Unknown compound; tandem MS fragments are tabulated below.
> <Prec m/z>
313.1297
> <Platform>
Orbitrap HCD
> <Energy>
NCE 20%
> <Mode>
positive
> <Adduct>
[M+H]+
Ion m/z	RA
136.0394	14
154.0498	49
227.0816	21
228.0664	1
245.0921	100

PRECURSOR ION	C16H17N4O3+
FORMULA	C16H16N4O3
RDBE	11
SMILES	n1cccn1C(CNC(=O)c1cccn(C)c1=O)c1ccco1
